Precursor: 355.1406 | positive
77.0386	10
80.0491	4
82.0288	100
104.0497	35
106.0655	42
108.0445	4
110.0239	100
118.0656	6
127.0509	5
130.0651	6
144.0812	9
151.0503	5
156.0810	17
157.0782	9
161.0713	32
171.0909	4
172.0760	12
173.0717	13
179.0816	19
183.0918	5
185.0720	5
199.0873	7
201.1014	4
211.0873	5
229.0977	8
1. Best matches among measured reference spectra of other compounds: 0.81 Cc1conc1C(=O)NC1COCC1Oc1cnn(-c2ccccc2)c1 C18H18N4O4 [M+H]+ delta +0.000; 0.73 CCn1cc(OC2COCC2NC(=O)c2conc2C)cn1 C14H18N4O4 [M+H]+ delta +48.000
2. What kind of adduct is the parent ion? [M+H]+
3. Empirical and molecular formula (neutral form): C18H18N4O4
4. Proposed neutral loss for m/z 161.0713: C9H10N2O3
5. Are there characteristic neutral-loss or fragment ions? 77.0386 = phenyl
6. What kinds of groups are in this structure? amide; benzene ring; pyrazole
7. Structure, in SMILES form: Cc1nocc1C(=O)NC1COCC1Oc1cnn(-c2ccccc2)c1
8. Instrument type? Bruker timsTOF Pro 2
9. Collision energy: 40 eV
10. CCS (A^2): 183.4
